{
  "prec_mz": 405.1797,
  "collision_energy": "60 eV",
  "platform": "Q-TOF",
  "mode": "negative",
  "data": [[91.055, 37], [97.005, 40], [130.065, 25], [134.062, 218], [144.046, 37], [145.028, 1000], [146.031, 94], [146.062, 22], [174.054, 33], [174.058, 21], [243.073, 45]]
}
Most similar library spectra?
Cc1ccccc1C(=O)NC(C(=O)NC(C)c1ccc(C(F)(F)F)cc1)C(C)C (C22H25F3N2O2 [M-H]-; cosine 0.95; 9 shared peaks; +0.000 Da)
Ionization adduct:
[M-H]-
Candidate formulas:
C22H25F3N2O2 (+0.4 ppm), C12H32ClN6O5P (+2.3 ppm), C25H24F2N2O (+3.2 ppm); 115 CHNOPSFCl formulas within 10 ppm
From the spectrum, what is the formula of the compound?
C22H25F3N2O2
Formula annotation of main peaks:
145.028 C7H4F3-, 144.046 C9H6NO-, 91.055 C7H7-
Report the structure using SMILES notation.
Cc1ccccc1C(=O)NC(C(=O)NC(C)c1cccc(C(F)(F)F)c1)C(C)C
